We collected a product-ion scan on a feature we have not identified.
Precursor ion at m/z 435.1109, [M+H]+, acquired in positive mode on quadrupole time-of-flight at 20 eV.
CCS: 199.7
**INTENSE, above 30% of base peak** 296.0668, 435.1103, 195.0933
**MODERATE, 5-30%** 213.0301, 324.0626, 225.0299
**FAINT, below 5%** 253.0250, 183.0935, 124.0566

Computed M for [M+H]+: 435.1109 - 1.0073 = 434.1036
Formula: C20H17F3N4O2S, +2.7 ppm, RDBE 13 (one of 294 candidates at 10 ppm).
Explaining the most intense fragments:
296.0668 C13H12F2N3OS+, loss of C7H6FNO
195.0933 C10H12FN2O+, loss of C10H6F2N2OS
Verdict: CN(CC(=O)Nc1cccc(F)c1)CC(=O)Nc1nc(-c2cc(F)ccc2F)cs1 (formula C20H17F3N4O2S).
